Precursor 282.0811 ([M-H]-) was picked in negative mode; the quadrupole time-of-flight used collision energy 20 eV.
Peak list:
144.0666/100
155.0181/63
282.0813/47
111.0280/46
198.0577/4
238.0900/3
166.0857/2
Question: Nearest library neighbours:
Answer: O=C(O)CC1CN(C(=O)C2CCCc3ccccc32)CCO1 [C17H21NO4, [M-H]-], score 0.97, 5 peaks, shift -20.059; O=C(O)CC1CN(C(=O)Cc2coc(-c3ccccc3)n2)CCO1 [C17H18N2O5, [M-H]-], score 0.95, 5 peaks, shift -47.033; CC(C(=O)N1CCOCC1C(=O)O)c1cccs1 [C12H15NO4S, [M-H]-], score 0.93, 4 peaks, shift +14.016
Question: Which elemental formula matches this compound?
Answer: C13H17NO4S
Question: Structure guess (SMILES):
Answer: CC(C(=O)N1CCOC(CC(=O)O)C1)c1cccs1
